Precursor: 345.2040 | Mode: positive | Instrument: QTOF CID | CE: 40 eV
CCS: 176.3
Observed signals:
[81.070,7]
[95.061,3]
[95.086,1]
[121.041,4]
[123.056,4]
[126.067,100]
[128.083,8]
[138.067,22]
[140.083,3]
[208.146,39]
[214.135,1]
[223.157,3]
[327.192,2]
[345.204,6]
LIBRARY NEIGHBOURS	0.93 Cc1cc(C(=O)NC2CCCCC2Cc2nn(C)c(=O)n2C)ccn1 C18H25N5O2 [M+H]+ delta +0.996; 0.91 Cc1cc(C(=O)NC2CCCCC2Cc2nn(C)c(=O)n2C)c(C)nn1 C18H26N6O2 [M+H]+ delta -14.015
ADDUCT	[M+H]+
FORMULA	C17H24N6O2
SMILES	C1(NC(=O)c2cnnc(C)c2)CCCCC1Cc1nn(C)c(=O)n1C
